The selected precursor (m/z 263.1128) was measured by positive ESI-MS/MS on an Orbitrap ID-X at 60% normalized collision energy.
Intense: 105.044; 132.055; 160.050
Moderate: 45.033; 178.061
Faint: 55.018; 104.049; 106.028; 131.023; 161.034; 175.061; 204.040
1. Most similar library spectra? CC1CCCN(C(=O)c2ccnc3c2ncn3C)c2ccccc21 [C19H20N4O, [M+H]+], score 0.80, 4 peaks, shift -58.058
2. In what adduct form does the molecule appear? [M+H]+
3. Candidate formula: C12H14N4O3
4. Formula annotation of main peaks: 175.061 C8H7N4O+, 160.050 C8H6N3O+, 132.055 C7H6N3+, 55.018 C3H3O+, 45.033 C2H5O+
5. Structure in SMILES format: COCCC(=O)Nc1ccc2[nH]nc(C(N)=O)c2c1
